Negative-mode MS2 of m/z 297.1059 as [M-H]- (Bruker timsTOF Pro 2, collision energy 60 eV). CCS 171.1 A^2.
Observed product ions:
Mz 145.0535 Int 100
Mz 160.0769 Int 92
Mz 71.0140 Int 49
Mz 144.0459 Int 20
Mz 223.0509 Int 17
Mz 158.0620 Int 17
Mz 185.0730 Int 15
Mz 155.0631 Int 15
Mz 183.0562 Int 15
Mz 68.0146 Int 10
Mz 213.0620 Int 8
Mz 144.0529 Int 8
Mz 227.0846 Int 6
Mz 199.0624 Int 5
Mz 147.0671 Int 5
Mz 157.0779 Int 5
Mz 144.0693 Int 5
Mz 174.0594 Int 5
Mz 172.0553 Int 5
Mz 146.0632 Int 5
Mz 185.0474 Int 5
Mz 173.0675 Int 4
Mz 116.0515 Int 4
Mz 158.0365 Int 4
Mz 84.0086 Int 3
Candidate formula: C14H16F2N2O3
Identify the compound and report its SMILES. c12ccc(C(=O)NCC(O)C(F)F)cc1CCC(=O)N2C
Name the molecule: N-(3,3-difluoro-2-hydroxypropyl)-1-methyl-2-oxo-1,2,3,4-tetrahydroquinoline-6-carboxamide
